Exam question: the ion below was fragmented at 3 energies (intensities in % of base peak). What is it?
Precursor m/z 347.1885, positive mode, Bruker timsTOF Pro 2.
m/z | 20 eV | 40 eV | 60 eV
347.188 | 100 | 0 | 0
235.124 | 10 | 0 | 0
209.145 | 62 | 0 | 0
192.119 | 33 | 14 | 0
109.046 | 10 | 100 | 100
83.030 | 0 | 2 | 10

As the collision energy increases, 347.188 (C18H24FN4O2+) gives way to 109.046 (C7H6F+) as the dominant ion.
Q: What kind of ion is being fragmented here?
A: [M+H]+
Q: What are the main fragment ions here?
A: 235.124 C13H16FN2O+; 209.145 C12H18FN2+; 192.119 C12H15FN+; 109.046 C7H6F+
Q: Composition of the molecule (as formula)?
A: C18H23FN4O2
Q: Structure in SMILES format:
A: Cc1cc(CNC(=O)NC2CCN(Cc3ccc(F)cc3)CC2)on1
